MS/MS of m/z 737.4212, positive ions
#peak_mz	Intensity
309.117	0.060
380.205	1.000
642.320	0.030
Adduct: [2M+Na]+. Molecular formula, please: C19H27N5O2. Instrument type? Bruker timsTOF Pro 2. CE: 60 eV. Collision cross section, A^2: 267.1.
